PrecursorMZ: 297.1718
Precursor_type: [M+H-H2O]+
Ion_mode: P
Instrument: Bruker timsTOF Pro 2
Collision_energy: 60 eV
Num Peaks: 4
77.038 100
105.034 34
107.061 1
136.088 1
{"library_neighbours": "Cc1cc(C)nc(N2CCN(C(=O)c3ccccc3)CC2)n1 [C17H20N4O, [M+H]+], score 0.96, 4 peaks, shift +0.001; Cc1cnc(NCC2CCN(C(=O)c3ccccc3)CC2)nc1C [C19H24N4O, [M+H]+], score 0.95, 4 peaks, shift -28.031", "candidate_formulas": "C9H24ClFN8O (+1.7 ppm), C17H22N4O2 (+2.6 ppm), C13H27FO7 (+3.2 ppm), C12H23ClN8 (+5.3 ppm), C14H28F2O3S (+7.5 ppm); 27 CHNOPSFCl formulas within 10 ppm", "formula": "C17H22N4O2", "fragments": "77.038 C6H5+", "diagnostic_ions": "77.038 = phenyl", "rdbe": "9", "smiles": "CCn1nc(C)c(NC(=O)NC2c3ccccc3CC2O)c1C"}
